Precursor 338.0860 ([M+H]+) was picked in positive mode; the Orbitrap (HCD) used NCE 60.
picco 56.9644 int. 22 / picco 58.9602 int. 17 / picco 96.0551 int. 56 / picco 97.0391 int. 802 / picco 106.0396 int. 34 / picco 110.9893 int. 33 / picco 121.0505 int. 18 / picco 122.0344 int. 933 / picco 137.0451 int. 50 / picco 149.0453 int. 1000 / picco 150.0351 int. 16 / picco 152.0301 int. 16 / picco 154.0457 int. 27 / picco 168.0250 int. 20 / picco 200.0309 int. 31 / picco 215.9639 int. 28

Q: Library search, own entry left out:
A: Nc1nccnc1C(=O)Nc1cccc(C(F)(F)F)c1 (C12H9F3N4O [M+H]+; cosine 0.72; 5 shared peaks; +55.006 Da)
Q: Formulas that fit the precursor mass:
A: C14H10F3N5O2 (+0.2 ppm), C12H15F3N3O3P (-4.7 ppm), C17H17F2NS2 (+5.0 ppm); 42 CHNOPSFCl formulas within 5 ppm
Q: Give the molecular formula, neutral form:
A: C14H10F3N5O2
Q: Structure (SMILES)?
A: O=C(Cn1nc2ncccn2c1=O)Nc1ccccc1C(F)(F)F
